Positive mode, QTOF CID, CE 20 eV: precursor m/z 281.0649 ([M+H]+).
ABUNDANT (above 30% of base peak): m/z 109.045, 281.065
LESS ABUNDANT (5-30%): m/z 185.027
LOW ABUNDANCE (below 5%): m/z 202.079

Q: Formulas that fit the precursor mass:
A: C14H13FO3S (+2.4 ppm), C14H16O2S2 (-5.5 ppm), C9H13F5O2S (+7.1 ppm); 42 CHNOPSFCl formulas within 10 ppm
Q: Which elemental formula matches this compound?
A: C14H13FO3S
Q: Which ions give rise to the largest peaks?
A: 202.079 C13H11FO+, 185.027 C8H9O3S+, 109.045 C7H6F+
Q: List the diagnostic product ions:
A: 109.045 = fluorobenzyl
Q: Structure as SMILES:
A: O=S(C)(=O)c1ccc(OCc2cccc(F)c2)cc1
